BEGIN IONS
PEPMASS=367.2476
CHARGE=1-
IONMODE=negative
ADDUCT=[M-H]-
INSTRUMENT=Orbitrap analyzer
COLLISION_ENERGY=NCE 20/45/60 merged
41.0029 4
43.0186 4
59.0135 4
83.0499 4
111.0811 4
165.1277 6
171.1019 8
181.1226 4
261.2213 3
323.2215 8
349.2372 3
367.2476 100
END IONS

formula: C21H36O5
diagnostic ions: 59.0135 = acetate or sugar cross-ring ion
name: Carboprost
smiles: CCCCCC(C)(O)C=CC1C(O)CC(O)C1CC=CCCCC(=O)O
